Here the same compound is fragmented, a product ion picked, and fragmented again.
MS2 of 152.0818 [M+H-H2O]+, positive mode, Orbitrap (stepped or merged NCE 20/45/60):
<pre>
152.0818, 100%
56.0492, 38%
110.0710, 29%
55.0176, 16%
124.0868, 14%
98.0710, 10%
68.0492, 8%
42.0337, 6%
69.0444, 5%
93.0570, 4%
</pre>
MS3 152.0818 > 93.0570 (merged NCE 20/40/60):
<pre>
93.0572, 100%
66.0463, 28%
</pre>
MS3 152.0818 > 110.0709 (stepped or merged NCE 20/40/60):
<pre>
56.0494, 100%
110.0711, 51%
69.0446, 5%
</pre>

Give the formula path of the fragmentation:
C7H10N3O+ -(C2H2O)-> C5H8N3+
1. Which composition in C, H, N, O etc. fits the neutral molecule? C7H11N3O2
2. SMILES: n1nc(C)n(C)c1CCC(=O)O
